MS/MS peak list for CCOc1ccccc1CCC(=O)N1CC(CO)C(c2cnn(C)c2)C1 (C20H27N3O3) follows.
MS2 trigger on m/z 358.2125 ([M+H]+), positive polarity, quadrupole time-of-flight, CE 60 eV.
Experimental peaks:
DOMINANT, 30-100%	91.054 [C7H7+] 107.049 [C7H7O+] 153.103 [C8H13N2O+]
INTERMEDIATE, 5-30%	121.065 [C8H9O+] 77.039 [C6H5+] 83.060 [C4H7N2+] 95.061 [C5H7N2+] 79.054 [C6H7+] 149.060 [C9H9O2+] 94.065 [C6H8N+] 103.054 [C8H7+] 121.077 [C7H9N2+] 93.065 139.087 [C7H11N2O+] 107.086 [C8H11+] 115.054 [C9H7+] 105.070 [C8H9+] 133.076 [C8H9N2+]
CCS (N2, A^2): 191.9
